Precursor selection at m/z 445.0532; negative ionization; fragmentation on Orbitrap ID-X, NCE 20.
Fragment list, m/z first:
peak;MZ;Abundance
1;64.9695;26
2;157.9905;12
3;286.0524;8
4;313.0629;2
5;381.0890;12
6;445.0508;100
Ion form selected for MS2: [M-H]-. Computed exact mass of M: 446.0606. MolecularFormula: C20H18N2O6S2. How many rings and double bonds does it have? 13. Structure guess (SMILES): O=S(=O)(NCc1ccco1)c1cccc2c(S(=O)(=O)NCc3ccco3)cccc12.
